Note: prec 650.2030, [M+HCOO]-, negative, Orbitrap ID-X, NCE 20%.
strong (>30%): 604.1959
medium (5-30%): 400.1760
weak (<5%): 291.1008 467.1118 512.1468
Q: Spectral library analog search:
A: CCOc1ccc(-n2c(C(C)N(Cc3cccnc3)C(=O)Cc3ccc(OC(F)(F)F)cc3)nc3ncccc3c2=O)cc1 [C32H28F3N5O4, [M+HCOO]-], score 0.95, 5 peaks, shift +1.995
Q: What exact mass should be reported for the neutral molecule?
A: 605.2050
Q: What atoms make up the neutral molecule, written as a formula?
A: C32H27F4N5O3
Q: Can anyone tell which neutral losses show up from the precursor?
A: CH2O2 (formic acid from the adduct) to 604.1959
Q: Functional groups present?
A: amide, benzene ring, pyridine, pyrimidine, trifluoromethyl, aryl fluoride
Q: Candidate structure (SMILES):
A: n1cccc(CN(C(=O)Cc2ccc(F)c(C(F)(F)F)c2)C(C)c2nc3ncccc3c(=O)n2-c2ccc(OCC)cc2)c1
